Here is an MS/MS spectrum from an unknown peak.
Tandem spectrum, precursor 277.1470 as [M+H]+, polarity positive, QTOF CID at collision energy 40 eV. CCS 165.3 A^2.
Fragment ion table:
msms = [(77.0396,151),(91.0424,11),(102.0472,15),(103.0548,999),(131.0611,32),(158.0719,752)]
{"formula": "C14H17FN4O", "smiles": "OCC1CC(F)CN1Cc1cnn(-c2ccccc2)n1"}
